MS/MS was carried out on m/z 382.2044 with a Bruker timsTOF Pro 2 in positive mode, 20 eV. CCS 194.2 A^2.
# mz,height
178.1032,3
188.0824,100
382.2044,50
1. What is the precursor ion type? [M+H]+
2. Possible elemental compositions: C21H24FN5O (+1.7 ppm), C13H28FN7O3S (+3.4 ppm), C17H30ClF2N3O2 (-6.1 ppm), C15H28F5NO4 (+8.6 ppm); 51 CHNOPSFCl formulas within 10 ppm
3. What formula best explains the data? C21H24FN5O
4. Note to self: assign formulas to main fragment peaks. 188.0824 C10H10N3O+; 178.1032 C11H13FN+
5. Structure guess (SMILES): Cc1cc(C)n2nc(C)c(C(=O)NC3CCN(c4cccc(F)c4)CC3)c2n1
